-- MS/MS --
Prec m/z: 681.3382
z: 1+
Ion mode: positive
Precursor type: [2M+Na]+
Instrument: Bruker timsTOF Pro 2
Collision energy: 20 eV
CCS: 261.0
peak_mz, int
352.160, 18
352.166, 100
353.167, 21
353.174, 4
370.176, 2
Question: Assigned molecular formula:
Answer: C18H23N3O3
Question: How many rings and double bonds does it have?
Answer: 9
